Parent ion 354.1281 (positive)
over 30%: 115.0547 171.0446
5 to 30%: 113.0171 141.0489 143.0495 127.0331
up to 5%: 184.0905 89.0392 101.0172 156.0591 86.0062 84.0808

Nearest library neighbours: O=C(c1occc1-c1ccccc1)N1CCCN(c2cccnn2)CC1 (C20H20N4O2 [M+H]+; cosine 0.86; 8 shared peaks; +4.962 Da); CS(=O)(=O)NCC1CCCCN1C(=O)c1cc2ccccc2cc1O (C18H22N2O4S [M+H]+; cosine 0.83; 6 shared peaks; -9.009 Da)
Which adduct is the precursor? [M+H]+
Formula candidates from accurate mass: C10H21FN7O2PS (+2.6 ppm), C19H19N3O2S (+2.9 ppm), C11H15F4N7O2 (-4.3 ppm); 81 CHNOPSFCl formulas within 10 ppm
What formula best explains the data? C19H19N3O2S
Propose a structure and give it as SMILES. O=C(c1cc2ccccc2cc1O)N1CCCN(c2nccs2)CC1
Instrument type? Bruker timsTOF Pro 2
Collision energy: 60 eV
Collision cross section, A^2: 178.1
